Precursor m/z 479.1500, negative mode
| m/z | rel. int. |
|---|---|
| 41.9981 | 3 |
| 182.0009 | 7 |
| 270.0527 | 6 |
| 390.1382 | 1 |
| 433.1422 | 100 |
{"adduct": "[M+HCOO]-", "neutral_mass": "434.1521", "formula": "C21H24ClFN4O3", "precursor_ion": "C22H25ClFN4O5-", "diagnostic_ions": "41.9981 = cyanate", "class": "Benzenoids > Benzene and substituted derivatives > N-phenylureas", "smiles": "CC1CN(Cc2ccc(F)cc2)CCN1C(=O)COc1ccc(Cl)cc1NC(N)=O", "instrument": "Orbitrap ID-X", "collision_energy": "NCE 15"}
